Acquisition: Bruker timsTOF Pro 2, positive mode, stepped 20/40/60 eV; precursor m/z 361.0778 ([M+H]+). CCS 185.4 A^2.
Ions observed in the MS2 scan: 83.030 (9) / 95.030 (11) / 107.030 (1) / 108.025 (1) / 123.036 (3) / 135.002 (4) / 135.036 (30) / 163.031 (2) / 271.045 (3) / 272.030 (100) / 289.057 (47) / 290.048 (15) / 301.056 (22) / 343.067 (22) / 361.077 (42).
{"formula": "C16H13FN4O3S", "smiles": "O=C(O)CCNC(=O)c1nc(-c2cccs2)n(-c2ccc(F)cc2)n1"}
